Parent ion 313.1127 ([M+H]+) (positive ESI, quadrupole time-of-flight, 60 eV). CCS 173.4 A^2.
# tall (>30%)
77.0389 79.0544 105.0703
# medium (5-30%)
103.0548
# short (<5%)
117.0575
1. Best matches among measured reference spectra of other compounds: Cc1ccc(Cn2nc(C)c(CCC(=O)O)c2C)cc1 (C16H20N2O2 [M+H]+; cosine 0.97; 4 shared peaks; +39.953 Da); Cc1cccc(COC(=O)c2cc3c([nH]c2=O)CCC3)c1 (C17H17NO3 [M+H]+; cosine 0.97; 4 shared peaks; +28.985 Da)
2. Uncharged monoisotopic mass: 312.1045
3. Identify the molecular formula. C16H16N4OS
4. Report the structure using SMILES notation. c1cccc(-n2nnnc2CS(=O)Cc2cccc(C)c2)c1
